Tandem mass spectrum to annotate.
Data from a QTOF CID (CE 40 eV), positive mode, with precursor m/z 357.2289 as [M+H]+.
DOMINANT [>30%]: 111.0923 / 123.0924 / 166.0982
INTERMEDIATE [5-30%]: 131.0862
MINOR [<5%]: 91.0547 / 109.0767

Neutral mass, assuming [M+H]+: 357.2289 - 1.0073 = 356.2216 Da.
34 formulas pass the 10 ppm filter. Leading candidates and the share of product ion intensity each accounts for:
C20H28N4O2 +1.1 ppm, 100%
C17H29FN4O3 -2.1 ppm, 100%
C13H25FN10O +5.4 ppm, 100%
C17H32N4O2S -8.3 ppm, 100%
Tied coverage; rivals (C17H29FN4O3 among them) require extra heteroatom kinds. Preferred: C20H28N4O2, +1.1 ppm, RDBE 9.
Consistent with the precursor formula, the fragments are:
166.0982 C8H12N3O+, loss of C12H17NO
131.0862 C10H11+, loss of C10H18N4O2
123.0924 C7H11N2+, loss of C13H18N2O2
111.0923 C6H11N2+, loss of C14H18N2O2
These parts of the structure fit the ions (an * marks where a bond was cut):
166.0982 *C(=O)NCc1c(C)nn(C)c1C
131.0862 *CC(*)CCc1ccccc1
123.0924 *Cc1c(C)nn(C)c1C
111.0923 *c1c(C)nn(C)c1C
Verdict: c1(CCC2CN(C(=O)NCc3c(C)nn(C)c3C)CCO2)ccccc1 (formula C20H28N4O2).
